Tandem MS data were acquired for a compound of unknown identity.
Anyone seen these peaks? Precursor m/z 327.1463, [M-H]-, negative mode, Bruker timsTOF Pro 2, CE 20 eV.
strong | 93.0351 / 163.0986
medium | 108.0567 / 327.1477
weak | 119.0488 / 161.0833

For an [M-H]- ion, the uncharged species has mass 327.1463 + 1.0073 = 328.1536 Da.
10 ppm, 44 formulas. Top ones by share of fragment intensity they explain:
C17H20N4O3 +0.1 ppm, 100%
C16H24O7 +4.2 ppm, 100%
C15H17FN8 -7.4 ppm, 100%
Both C17H20N4O3 and C16H24O7 annotate the same product ions, yet the formula is C17H20N4O3 (+0.1 ppm, RDBE 10).
Reading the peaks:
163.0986 C8H11N4-, loss of C9H8O3
108.0567 C5H6N3-, loss of C12H13NO3
93.0351 C6H5O-, loss of C11H14N4O2
Likely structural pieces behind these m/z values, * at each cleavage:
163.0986 *N1CCN(c2ncccn2)CC1
93.0351 *Oc1ccccc1*
Match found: C17H20N4O3 / O=C(O)c1ccccc1OCCN1CCN(c2ncccn2)CC1
